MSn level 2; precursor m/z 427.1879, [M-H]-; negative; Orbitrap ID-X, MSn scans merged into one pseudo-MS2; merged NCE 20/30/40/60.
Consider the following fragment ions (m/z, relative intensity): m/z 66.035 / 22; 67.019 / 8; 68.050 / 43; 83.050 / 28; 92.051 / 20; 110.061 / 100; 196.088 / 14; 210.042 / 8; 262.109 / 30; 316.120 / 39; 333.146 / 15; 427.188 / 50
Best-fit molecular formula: C24H24N6O2. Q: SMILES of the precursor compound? Cc1ccc(CNC(=O)CCc2nnc3c4cc(-c5ccc(C)c(C)c5)nn4ccn23)o1.
